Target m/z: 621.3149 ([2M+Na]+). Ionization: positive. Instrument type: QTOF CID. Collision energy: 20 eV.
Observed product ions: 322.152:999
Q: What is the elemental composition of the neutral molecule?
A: C17H21N3O2
Q: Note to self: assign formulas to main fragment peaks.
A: 322.152 C17H21N3NaO2+
Q: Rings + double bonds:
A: 9
